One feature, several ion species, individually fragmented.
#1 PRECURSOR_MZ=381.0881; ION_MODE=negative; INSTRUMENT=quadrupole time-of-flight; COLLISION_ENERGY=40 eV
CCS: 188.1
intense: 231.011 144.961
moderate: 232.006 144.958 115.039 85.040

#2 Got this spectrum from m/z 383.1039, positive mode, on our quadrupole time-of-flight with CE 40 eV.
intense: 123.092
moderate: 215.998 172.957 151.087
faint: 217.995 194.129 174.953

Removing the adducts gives 382.0954 from 381.0881 as [M-H]-; 382.0966 from 383.1039 as [M+H]+.
Question: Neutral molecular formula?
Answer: C17H20Cl2N4O2
Question: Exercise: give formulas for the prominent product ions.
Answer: from the [M-H]- precursor, 231.011 C9H9Cl2N2O-; 144.961 C6H3Cl2-; 85.040 C3H5N2O-
Question: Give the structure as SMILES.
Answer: C(=O)(Cc1c(C)nn(C)c1C)NCCNC(=O)c1ccc(Cl)c(Cl)c1
